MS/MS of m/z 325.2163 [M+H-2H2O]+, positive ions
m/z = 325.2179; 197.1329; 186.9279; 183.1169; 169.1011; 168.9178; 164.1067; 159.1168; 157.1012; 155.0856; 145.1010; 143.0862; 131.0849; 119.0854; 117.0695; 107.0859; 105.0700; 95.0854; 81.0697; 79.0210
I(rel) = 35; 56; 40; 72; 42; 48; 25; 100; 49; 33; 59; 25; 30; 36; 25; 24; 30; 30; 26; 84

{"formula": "C22H32O4", "fragments": "197.1329 C15H17+, 183.1169 C14H15+, 169.1011 C13H13+, 159.1168 C12H15+, 157.1012 C12H13+, 155.0856 C12H11+, 145.1010 C11H13+, 119.0854 C9H11+", "rdbe": "7", "smiles": "CC#CCC(C)C(O)C=CC1C(O)CC2CC(=CCCCC(=O)O)CC21", "name": "Iloprost", "instrument": "Orbitrap ID-X", "collision_energy": "30% (normalized)"}
